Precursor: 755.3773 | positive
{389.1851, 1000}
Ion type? [2M+Na]+. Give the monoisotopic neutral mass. 366.1943. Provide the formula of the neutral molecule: C22H26N2O3. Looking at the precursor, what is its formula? C44H52N4NaO6+. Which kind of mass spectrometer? Bruker timsTOF Pro 2. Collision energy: 60 eV. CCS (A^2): 285.6.
